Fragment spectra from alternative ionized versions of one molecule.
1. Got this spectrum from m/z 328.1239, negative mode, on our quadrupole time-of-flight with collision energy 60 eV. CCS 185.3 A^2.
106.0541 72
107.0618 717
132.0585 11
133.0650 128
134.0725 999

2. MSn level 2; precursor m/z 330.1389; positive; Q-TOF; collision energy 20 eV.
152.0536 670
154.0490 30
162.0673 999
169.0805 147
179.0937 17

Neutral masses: 329.1312 from 328.1239 as [M-H]-, 329.1316 from 330.1389 as [M+H]+.
{"formula": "C16H19N5OS", "fragments": "from the [M-H]- precursor, 134.0725 C7H8N3-; 107.0618 C6H7N2-; 106.0541 C6H6N2-", "smiles": "O=C(Nc1cnc(C2CC2)nc1)NC1(c2nccs2)CCCC1"}
